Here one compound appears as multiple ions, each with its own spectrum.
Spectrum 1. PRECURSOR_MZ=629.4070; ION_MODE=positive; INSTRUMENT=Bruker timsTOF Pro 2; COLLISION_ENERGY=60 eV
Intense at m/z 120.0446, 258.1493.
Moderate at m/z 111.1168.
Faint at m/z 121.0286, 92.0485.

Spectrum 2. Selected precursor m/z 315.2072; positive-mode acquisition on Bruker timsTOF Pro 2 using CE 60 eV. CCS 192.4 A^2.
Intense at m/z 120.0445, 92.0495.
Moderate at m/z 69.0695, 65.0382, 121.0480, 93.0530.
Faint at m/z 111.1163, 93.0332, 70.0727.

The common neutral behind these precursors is 314.1999 from 629.4070 as [2M+H]+; 314.1999 from 315.2072 as [M+H]+.
From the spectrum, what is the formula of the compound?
C19H26N2O2
Which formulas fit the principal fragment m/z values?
from the [M+H]+ precursor, 120.0445 C7H6NO+; 92.0495 C6H6N+; 69.0695 C5H9+; 65.0382 C5H5+
Q: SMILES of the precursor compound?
CC1(C)CCCC(C(=O)Nc2ccc(C(=O)NC3CC3)cc2)C1
